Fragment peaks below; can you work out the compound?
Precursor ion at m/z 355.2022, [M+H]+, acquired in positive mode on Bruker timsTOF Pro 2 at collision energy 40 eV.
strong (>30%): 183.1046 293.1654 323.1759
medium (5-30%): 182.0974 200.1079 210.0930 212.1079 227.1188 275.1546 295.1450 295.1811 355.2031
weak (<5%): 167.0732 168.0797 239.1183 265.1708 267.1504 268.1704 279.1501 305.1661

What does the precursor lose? CH4O (methanol) to 323.1759. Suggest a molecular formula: C21H26N2O3. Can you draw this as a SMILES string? COC1(CNC(=O)c2cc(C3CC3)nc3ccc(C)cc23)CCOCC1.
